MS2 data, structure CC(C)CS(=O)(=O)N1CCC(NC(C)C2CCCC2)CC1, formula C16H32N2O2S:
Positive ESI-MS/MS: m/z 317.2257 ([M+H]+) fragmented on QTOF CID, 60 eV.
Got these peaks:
MAJOR [> 30 %]	84.0807
MODERATE [5–30 %]	67.0538,82.0652,83.0732,97.1017
MINOR [≤ 5 %]	67.0414,68.0485,69.0694,130.0324
CCS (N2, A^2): 175.6
